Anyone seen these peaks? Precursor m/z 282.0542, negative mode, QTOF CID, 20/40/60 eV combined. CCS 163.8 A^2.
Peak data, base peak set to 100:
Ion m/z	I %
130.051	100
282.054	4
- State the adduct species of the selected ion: [M-H]-
- Exact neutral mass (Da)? 283.0611
- Elemental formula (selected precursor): C13H13ClNO4-
- What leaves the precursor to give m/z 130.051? C8H5ClO
- Molecular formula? C13H14ClNO4
- Unsaturation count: 7
- Translate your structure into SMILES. O=C(O)C1CN(C(=O)Cc2ccccc2Cl)CCO1
